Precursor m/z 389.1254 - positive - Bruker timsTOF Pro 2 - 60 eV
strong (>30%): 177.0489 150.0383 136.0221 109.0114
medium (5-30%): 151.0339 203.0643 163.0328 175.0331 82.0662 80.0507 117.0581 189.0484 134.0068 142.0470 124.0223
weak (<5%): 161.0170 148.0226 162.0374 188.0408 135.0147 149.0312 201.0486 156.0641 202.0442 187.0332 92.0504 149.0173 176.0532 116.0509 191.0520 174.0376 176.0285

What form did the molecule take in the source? [M+H]+
Determine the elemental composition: C19H18F2N4OS
Putative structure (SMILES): O=C(CN1CCN(c2nc3ccccc3s2)CC1)Nc1cc(F)cc(F)c1
What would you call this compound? 2-[4-(1,3-benzothiazol-2-yl)piperazin-1-yl]-N-(3,5-difluorophenyl)acetamide
